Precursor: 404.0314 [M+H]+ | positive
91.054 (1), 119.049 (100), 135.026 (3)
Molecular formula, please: C19H18BrNO2S. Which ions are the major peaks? 119.049 C8H7O+. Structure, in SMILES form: c1(C(=S)N2CCCC2)cc(Br)ccc1OC(=O)c1ccccc1C. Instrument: Orbitrap ID-X. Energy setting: 20% (normalized).
